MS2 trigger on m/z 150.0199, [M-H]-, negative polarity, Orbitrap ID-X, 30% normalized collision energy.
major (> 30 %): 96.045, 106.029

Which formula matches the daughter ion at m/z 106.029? C6H4NO-. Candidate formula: C7H5NO3. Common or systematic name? 4H-Furo[3,2-b]pyrrole-5-carboxylic acid. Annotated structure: O=C(O)c1cc2occc2[nH]1.
